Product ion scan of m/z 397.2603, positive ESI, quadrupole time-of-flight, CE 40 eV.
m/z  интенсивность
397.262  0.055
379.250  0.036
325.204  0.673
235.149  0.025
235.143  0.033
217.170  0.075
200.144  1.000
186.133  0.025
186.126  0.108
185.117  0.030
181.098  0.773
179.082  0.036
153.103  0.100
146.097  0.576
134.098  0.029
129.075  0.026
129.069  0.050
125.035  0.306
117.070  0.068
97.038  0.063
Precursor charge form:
[M+H]+
Q: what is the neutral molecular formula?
C23H32N4O2
SMILES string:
C(=O)(Cc1cc(=O)n(CC(C)C)[nH]1)NCC1c2ccccc2CCN1CC1CC1
